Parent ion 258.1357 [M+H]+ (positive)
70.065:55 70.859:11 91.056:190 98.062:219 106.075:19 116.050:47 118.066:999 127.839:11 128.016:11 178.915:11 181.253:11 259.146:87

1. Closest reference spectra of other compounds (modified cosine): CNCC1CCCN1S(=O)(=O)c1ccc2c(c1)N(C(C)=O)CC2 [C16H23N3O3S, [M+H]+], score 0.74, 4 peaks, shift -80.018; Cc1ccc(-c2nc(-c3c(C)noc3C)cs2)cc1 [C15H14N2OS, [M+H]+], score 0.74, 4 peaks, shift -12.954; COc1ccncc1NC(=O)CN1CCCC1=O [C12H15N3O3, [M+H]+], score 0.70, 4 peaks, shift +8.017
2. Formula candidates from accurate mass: C13H15N5O (+3.0 ppm), C11H20N3O2P (-3.5 ppm), C12H20ClN3O (-4.1 ppm), C8H15F4N5 (+8.0 ppm); 12 CHNOPSFCl formulas within 10 ppm
3. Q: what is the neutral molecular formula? C13H15N5O
4. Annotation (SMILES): Cc1ccc(-c2nnn(CC(=O)NC3CC3)n2)cc1
5. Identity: N-cyclopropyl-2-[5-(4-methylphenyl)-2H-1,2,3,4-tetrazol-2-yl]acetamide
6. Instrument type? Bruker timsTOF Pro 2
7. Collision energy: 40 eV
8. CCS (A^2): 162.3
